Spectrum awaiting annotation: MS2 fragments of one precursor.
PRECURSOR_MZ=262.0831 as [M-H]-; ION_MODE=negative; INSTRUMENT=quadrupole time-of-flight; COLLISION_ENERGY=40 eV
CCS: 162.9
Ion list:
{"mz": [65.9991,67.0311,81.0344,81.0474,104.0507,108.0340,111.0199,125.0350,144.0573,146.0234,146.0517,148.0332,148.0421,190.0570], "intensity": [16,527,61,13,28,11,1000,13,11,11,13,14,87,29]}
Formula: C12H13N3O4
Groups: carboxylic acid, amide, furan, imidazole
Smiles: Cc1coc(C(=O)NCCn2cnc(C(=O)O)c2)c1
Name: 1-{2-[(4-methylfuran-2-yl)formamido]ethyl}-1H-imidazole-4-carboxylic acid
